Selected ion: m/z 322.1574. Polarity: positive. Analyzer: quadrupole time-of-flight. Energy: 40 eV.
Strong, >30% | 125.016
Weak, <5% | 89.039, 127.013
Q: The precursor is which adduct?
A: [M+H]+
Q: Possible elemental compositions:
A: C18H24ClNO2 (+1.8 ppm), C11H20F5N3O2 (+8.0 ppm), C21H20FNO (-8.6 ppm); 35 CHNOPSFCl formulas within 10 ppm
Q: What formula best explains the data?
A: C18H24ClNO2
Q: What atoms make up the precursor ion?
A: C18H25ClNO2+
Q: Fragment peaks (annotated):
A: 125.016 C7H6Cl+
Q: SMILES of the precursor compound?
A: O=C(O)CCCN(Cc1ccc(Cl)cc1)CC1CC2CC2C1
